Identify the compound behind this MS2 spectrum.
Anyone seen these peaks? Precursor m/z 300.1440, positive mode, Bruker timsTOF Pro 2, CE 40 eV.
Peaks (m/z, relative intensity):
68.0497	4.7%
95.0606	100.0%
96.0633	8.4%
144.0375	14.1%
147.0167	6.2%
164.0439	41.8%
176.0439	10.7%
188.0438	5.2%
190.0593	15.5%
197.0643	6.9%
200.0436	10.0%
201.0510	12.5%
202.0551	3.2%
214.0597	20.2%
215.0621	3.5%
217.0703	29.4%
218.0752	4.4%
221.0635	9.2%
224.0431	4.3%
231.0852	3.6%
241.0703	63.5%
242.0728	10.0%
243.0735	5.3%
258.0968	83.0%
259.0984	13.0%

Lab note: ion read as [M+H]+, so M = 300.1440 - 1.0073 = 299.1367 Da.
Only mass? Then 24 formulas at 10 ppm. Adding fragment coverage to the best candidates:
C8H22FN7S2 +1.7 ppm, 68%
C13H16F3N5 +3.2 ppm, 86%
C10H23ClFN5S +6.9 ppm, 66%
C10H17N7O4 +8.4 ppm, 75%
C8H19F2N7OS +9.2 ppm, 65%
Top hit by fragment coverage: C13H16F3N5 [+3.2 ppm, RDBE 7]
Explaining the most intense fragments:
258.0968 C10H11F3N5+, loss of propene (C3H6)
241.0703 C10H8F3N4+, loss of C3H9N
221.0635 C10H7F2N4+, loss of C3H10FN
164.0439 C5H5F3N3+, loss of C8H12N2
147.0167 C5H2F3N2+, loss of C8H15N3
144.0375 C5H4F2N3+, loss of C8H13FN2
95.0606 C5H7N2+, loss of C8H10F3N3
Observed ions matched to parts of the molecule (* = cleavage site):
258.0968 *n1nc(C)c(Nc2nccc(C(F)(F)F)n2)c1C
164.0439 *Nc1nccc(C(F)(F)F)n1
147.0167 *c1nccc(C(F)(F)F)n1
95.0606 *c1c(C)nn(*)c1C
Our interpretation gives N-[3,5-dimethyl-1-(propan-2-yl)-1H-pyrazol-4-yl]-4-(trifluoromethyl)pyrimidin-2-amine (C13H16F3N5): Cc1nn(C(C)C)c(C)c1Nc1nccc(C(F)(F)F)n1
